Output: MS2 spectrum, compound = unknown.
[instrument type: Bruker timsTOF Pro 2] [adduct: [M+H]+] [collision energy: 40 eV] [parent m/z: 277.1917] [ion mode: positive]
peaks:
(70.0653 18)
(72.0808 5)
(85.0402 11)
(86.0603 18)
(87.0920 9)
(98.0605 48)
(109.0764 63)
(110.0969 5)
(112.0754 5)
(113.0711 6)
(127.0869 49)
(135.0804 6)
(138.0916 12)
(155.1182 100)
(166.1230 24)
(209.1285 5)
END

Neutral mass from [M+H]+: 277.1917 - 1.0073 = 276.1844 Da.
10 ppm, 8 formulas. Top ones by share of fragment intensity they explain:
C13H25FN2O3 -1.8 ppm, 71%
C16H24N2O2 +2.3 ppm, 100%
C9H21FN8O +7.9 ppm, 97%
Most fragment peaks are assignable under C16H24N2O2, so it is kept (+2.3 ppm, RDBE 6).
Fragment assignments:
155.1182 C8H15N2O+, loss of C8H10O
138.0916 C8H12NO+, loss of C8H13NO
127.0869 C6H11N2O+, loss of C10H14O
109.0764 C6H9N2+, loss of C10H16O2
98.0605 C5H8NO+, loss of C11H17NO
86.0603 C4H8NO+, loss of C12H17NO
70.0653 C4H8N+, loss of C12H17NO2; pyrrolinium (proline/pyrrolidine immonium)
Interpreted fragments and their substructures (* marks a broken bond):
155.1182 *CCCC(=O)N1CCC(N)C1
138.0916 *CCCC(=O)N1CCC(*)C1
127.0869 *CC(=O)N1CCC(N)C1
98.0605 *C(=O)N1CCC(*)C1
Identity: 1-(3-aminopyrrolidin-1-yl)-4-(3,4-dimethylphenoxy)butan-1-one, C16H24N2O2, structure Cc1ccc(OCCCC(=O)N2CCC(N)C2)cc1C.
